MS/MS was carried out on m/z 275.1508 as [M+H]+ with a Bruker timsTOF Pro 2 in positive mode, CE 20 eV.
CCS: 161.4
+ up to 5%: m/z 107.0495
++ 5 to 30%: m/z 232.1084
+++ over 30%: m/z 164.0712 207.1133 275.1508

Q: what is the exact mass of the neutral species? 274.1430. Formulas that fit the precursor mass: C14H18N4O2 (+2.0 ppm), C14H26OS2 (+3.7 ppm), C12H23N2O3P (-4.0 ppm), C9H18F4N4O (+6.7 ppm), C13H22O6 (+6.9 ppm); 12 CHNOPSFCl formulas within 10 ppm. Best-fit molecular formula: C14H18N4O2. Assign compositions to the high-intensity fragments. 207.1133 C11H15N2O2+, 164.0712 C9H10NO2+, 107.0495 C7H7O+. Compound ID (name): 2-[3-({[2-(1H-pyrazol-1-yl)ethyl]amino}methyl)phenoxy]acetamide. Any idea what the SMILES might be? NC(=O)COc1cccc(CNCCn2cccn2)c1.
